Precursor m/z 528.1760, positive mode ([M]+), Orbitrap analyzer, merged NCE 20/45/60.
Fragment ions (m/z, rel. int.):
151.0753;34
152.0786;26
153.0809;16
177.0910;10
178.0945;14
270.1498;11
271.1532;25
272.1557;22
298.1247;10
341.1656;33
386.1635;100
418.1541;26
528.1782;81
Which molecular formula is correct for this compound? C29H26N3O7+. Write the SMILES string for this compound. N(C)(C)c1ccc2c(-c3ccc(C(=O)ON4C(=O)CCC4=O)cc3C(=O)O)c3ccc(=[N+](C)C)cc-3oc2c1.
